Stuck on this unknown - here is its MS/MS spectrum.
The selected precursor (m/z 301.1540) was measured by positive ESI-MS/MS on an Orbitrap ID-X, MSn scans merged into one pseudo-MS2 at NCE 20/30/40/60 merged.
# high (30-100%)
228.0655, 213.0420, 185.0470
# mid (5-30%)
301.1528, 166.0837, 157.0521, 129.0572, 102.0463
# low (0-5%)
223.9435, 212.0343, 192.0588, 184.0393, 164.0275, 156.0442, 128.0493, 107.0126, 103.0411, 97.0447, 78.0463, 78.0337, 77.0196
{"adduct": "[M+H]+", "formula": "C17H20N2O3", "smiles": "c1ccc(OC)c(Oc2ncccc2C(=O)N(CC)CC)c1", "name": "N,N-diethyl-2-(2-methoxyphenoxy)nicotinamide"}
